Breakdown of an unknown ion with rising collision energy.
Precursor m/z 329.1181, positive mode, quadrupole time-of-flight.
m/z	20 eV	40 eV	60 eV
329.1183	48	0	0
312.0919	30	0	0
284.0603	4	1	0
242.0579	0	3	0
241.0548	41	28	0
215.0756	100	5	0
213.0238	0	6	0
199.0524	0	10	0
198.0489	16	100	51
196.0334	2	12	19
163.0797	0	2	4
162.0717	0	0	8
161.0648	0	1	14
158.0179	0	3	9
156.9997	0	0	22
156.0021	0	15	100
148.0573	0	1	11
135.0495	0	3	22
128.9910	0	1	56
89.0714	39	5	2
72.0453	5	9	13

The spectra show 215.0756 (C10H13ClFN2+) as the strongest signal at low energy, with 156.0021 (C7H4ClFN+) taking its place at high energy.
1. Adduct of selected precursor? [M+H]+
2. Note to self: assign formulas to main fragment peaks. 312.0919 C14H16ClFN3O2+, 241.0548 C11H11ClFN2O+, 215.0756 C10H13ClFN2+, 198.0489 C10H10ClFN+, 196.0334 C10H8ClFN+, 161.0648 C10H8FN+, 156.0021 C7H4ClFN+, 148.0573 C9H7FN+
3. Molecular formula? C14H18ClFN4O2
4. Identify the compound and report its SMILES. NC(=O)CCNC(=O)NC1CCN(c2ccc(F)c(Cl)c2)C1
